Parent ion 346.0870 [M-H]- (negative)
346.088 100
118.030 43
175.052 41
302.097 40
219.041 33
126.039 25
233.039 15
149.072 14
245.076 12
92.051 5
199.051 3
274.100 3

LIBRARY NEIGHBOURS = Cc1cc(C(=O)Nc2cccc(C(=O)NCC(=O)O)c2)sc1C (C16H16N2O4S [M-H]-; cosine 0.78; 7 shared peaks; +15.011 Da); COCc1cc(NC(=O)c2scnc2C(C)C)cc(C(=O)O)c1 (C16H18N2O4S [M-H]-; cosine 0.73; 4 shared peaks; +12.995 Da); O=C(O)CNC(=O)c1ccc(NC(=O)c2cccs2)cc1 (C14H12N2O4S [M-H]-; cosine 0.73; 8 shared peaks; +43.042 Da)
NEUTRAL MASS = 347.0940
FORMULA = C16H17N3O4S
SMILES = CC(C)c1ncc(C(=O)Nc2ccc(C(=O)NCC(=O)O)cc2)s1
INSTRUMENT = Bruker timsTOF Pro 2
COLLISION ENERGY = 20/40/60 eV combined
CCS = 189.7
